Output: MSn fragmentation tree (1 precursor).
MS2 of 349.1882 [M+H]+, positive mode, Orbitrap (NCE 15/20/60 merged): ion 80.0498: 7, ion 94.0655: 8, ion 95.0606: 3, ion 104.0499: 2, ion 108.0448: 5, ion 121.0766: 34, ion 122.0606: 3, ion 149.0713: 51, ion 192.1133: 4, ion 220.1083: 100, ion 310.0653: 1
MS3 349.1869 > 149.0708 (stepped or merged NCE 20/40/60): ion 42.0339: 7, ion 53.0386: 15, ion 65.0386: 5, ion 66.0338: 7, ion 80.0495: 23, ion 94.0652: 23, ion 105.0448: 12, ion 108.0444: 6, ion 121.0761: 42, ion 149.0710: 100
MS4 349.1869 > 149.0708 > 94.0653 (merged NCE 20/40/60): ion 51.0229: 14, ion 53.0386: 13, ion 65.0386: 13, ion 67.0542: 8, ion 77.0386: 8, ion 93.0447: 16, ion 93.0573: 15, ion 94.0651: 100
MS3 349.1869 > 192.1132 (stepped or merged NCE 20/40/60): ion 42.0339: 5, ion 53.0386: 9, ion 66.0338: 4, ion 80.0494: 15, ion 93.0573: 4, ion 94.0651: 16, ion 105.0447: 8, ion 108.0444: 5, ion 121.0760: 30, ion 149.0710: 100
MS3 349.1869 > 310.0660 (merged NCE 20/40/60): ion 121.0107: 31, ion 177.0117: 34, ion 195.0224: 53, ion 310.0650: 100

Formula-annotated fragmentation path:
C17H25N4O4+ -(C9H16N2O3)-> C8H9N2O+ -(C2HNO)-> C6H8N+
C17H25N4O4+ -(C7H11NO3)-> C10H14N3O+
What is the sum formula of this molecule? C17H24N4O4
Give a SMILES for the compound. CN(CC(=O)N1CCCC(C(=O)O)C1)C(=O)C1CC1c1cnn(C)c1
